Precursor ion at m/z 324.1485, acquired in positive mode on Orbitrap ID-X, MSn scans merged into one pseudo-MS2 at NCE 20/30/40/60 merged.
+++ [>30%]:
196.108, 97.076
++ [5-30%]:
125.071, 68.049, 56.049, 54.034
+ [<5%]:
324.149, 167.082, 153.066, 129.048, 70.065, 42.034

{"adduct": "[M+H]+", "neutral_mass": "323.1416", "formula": "C14H21N5O2S", "fragments": "196.108 C9H14N3O2+, 167.082 C8H11N2O2+, 153.066 C7H9N2O2+, 125.071 C6H9N2O+, 97.076 C5H9N2+, 68.049 C4H6N+, 56.049 C3H6N+, 54.034 C3H4N+", "smiles": "c1(CN2CCN3C(=O)N(CC)C(=O)C3C2)nc(C(C)C)ns1"}
